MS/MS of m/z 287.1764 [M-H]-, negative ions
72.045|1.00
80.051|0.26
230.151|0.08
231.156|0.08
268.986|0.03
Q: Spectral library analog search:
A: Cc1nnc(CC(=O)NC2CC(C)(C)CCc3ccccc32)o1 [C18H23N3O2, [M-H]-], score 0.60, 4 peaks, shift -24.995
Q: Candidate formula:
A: C17H24N2O2
Q: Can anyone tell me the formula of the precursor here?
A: C17H23N2O2-
Q: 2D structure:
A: CNC(=O)CC(=O)NC1CC(C)(C)CCc2ccccc21
Q: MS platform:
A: Bruker timsTOF Pro 2
Q: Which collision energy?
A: 40 eV
Q: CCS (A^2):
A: 175.6
